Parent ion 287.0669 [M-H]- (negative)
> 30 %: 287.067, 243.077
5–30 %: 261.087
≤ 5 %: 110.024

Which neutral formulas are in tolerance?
C14H12N2O5 (-1.5 ppm), C8H13N6O4P (+2.0 ppm), C13H18FO2PS (-2.6 ppm), C14H15ClF2O2 (+4.6 ppm), C8H18Cl2N4O3 (-4.9 ppm); 21 CHNOPSFCl formulas within 5 ppm
Neutral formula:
C14H12N2O5
Write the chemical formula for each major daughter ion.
243.077 C13H11N2O3-, 110.024 C5H4NO2-
Structure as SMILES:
O=C1CCC(N2Cc3ccc(C(=O)O)cc3C2=O)C(=O)N1
MS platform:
Orbitrap ID-X
Energy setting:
NCE 20%
